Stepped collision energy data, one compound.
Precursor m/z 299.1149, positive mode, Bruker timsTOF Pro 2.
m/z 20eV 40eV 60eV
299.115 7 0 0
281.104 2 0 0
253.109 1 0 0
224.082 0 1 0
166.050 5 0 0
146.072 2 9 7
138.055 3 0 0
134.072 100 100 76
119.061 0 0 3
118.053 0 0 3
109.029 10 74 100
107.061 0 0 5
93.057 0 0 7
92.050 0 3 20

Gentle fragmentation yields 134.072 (C7H8N3+) as the main ion, while stronger fragmentation makes 109.029 (C6H5O2+) the main ion.
1. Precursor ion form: [M+H]+
2. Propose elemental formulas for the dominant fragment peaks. 134.072 C7H8N3+; 109.029 C6H5O2+; 92.050 C6H6N+
3. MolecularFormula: C15H14N4O3
4. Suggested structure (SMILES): Cc1occc1C(=O)NCC(=O)Nc1nc2ccccc2[nH]1
5. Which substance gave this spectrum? N-(1H-1,3-benzodiazol-2-yl)-2-[(2-methylfuran-3-yl)formamido]acetamide
